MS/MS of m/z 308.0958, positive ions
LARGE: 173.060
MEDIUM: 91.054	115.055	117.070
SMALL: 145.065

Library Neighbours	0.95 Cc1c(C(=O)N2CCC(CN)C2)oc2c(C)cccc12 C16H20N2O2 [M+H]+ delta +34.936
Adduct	[M+H]+
Candidate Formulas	C15H17NO4S (+2.3 ppm), C16H10FN5O (+5.2 ppm), C8H17F3N3O4P (-7.7 ppm); 47 CHNOPSFCl formulas within 10 ppm
Formula	C15H17NO4S
Fragments	173.060 C11H9O2+, 117.070 C9H9+, 115.055 C9H7+
Rdbe	8
Smiles	Cc1ccc2c(C)c(C(=O)NC3CCS(=O)(=O)C3)oc2c1
Name	N-(1,1-dioxo-1lambda6-thiolan-3-yl)-3,6-dimethyl-1-benzofuran-2-carboxamide
Instrument	Bruker timsTOF Pro 2
Collision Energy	40 eV
Ccs	170.9
